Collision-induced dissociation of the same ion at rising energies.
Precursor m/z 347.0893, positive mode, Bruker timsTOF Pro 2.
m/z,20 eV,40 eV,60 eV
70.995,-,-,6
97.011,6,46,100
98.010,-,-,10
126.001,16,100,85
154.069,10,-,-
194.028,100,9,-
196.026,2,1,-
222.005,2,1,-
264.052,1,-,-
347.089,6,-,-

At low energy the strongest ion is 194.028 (C9H8NO2S+), but at high energy 97.011 (C5H5S+) outgrows it.
1. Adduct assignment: [M+H]+
2. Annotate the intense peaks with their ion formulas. 194.028 C9H8NO2S+, 154.069 C8H12NS+, 126.001 C5H4NOS+, 97.011 C5H5S+
3. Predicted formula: C17H18N2O2S2
4. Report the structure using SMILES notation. O=C(Nc1ccc(C(=O)N(Cc2ccsc2)C2CC2)s1)C1CC1
